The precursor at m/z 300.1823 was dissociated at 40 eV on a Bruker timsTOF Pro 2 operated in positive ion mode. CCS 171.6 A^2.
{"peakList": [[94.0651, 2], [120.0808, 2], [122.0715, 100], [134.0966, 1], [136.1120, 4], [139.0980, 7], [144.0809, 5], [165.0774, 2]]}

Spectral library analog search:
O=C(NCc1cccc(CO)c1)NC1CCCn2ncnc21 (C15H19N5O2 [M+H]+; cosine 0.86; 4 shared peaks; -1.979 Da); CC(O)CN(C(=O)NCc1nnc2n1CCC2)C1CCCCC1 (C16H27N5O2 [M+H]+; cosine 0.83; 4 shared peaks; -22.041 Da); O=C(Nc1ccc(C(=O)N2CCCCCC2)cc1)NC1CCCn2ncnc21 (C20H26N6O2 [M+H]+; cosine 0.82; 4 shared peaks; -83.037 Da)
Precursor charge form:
[M+H]+
Formulas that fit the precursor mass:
C16H21N5O (+1.4 ppm), C15H25NO5 (+5.9 ppm), C13H27F2NO2S (+6.6 ppm), C9H26N5O4P (+9.3 ppm), C13H25N5OS (-9.9 ppm); 17 CHNOPSFCl formulas within 10 ppm
Molecular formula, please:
C16H21N5O
Assign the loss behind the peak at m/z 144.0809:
C6H12N4O
Structure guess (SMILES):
CC(C)c1ccccc1NC(=O)NC1CCCn2ncnc21
